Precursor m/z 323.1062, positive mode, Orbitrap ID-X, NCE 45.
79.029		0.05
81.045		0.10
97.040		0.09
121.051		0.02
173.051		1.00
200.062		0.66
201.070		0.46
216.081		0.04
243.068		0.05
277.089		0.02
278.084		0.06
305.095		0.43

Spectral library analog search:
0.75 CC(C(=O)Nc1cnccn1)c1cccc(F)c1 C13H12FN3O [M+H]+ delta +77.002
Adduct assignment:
[M+H]+
What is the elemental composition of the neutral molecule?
C16H11FN6O
Main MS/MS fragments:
305.095 C16H10FN6+, 243.068 C12H8FN4O+, 200.062 C11H7FN3+, 81.045 C4H5N2+, 79.029 C4H3N2+
Likely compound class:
Benzodiazines
Substructures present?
amide, benzene ring, aryl fluoride
In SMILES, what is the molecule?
O=C(NNc1nc2cc(F)ccc2n2cccc12)c1cnccn1
